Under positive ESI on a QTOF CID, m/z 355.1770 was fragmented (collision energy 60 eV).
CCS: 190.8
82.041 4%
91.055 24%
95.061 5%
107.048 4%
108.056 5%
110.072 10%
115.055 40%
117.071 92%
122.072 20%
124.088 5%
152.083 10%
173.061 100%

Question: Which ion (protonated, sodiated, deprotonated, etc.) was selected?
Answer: [M+H]+
Question: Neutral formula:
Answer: C19H22N4O3
Question: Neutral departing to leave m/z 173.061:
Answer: C8H14N4O
Question: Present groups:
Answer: amide, benzene ring, furan
Question: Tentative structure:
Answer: Cc1cc2cc(C(=O)N(C)CC3OCCC3c3ncn[nH]3)oc2cc1C
Question: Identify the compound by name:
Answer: N,5,6-trimethyl-N-{[(2S,3S)-3-(1H-1,2,4-triazol-5-yl)oxolan-2-yl]methyl}-1-benzofuran-2-carboxamide
